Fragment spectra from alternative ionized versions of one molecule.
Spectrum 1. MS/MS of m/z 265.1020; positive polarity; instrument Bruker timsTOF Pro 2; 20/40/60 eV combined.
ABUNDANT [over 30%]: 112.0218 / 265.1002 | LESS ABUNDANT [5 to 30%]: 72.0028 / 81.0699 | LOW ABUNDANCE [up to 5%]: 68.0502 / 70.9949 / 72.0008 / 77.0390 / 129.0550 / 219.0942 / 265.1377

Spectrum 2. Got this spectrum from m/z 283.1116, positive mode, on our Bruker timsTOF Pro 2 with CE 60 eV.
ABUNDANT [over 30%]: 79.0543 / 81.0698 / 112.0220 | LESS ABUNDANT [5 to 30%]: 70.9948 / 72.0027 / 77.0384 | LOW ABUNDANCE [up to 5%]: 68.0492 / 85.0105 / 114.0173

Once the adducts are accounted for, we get 282.1053 from 265.1020 as [M+H-H2O]+, 282.1043 from 283.1116 as [M+H]+.
FORMULA: C13H18N2O3S
FRAGMENTS: from the [M+H]+ precursor, 112.0220 C5H6NS+, 81.0698 C6H9+, 79.0543 C6H7+, 77.0384 C6H5+, 68.0492 C4H6N+
SMILES: C1CC(C(=O)O)CC(C(=O)NCc2nc(C)cs2)C1
NAME: 3-{[(4-methyl-1,3-thiazol-2-yl)methyl]carbamoyl}cyclohexane-1-carboxylic acid
